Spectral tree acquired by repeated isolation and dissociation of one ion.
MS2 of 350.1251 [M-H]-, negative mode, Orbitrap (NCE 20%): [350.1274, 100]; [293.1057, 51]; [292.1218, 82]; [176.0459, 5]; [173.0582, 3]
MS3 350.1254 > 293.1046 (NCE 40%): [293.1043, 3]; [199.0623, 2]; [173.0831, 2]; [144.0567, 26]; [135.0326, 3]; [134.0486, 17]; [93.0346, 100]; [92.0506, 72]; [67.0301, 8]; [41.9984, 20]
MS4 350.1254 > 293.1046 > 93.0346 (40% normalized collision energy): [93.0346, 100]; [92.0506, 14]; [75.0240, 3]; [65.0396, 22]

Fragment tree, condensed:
C18H16N5O3- -(C2H3NO)-> C16H13N4O2- -(C10H8N4O)-> C6H5O-
1. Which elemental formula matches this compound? C18H17N5O3
2. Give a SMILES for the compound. NC(=O)COc1ccc(C(=O)NCc2ccnc(-n3ccnc3)c2)cc1
